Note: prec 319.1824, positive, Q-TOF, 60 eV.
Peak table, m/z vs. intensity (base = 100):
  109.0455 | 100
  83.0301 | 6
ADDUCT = [M+H]+
CANDIDATE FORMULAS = C13H26F4N2S (-0.5 ppm), C18H23FN2O2 (+2.4 ppm), C8H24F2N8OS (-3.3 ppm), C18H26N2OS (-4.6 ppm), C13H23F5N2O (+6.5 ppm); 25 CHNOPSFCl formulas within 10 ppm
FORMULA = C18H23FN2O2
SMILES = CC1CN(C(=O)C2(Cc3cccc(F)c3)CCC2)CC1C(N)=O
